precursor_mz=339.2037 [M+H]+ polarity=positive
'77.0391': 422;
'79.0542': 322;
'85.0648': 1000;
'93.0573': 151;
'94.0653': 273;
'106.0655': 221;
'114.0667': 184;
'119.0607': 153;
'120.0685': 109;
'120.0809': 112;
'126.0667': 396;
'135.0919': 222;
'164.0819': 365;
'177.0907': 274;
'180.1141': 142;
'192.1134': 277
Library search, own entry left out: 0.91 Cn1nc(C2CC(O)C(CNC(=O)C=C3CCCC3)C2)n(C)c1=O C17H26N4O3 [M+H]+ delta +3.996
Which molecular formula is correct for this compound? C16H26N4O4
Assigned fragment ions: 126.0667 C5H8N3O+, 85.0648 C5H9O+, 77.0391 C6H5+
Number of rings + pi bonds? 6
Structure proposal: N(CC1CC(c2nn(C)c(=O)n2C)CC1O)C(=O)C1(OC)CCC1
Which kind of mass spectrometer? Bruker timsTOF Pro 2
Energy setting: 60 eV
CCS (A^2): 180.2
